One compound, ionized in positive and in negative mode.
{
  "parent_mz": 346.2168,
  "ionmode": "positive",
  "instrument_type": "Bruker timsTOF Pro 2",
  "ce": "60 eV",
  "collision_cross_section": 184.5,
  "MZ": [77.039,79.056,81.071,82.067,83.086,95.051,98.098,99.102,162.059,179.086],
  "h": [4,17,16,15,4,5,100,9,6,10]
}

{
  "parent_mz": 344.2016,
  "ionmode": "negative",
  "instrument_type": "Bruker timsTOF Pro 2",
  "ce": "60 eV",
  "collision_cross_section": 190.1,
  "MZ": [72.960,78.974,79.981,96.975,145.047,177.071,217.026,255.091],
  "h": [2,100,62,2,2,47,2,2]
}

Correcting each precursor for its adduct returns 345.2095 from 346.2168 as [M+H]+, 345.2089 from 344.2016 as [M-H]-.
{"formula": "C16H31N3O3S", "fragments": "from the [M+H]+ precursor, 162.059 C6H12NO2S+; 98.098 C6H12N+; 82.067 C5H8N+; 81.071 C6H9+; 79.056 C6H7+", "smiles": "CC(CC1CCCCC1)NC(=O)N1CCC(CS(N)(=O)=O)CC1"}
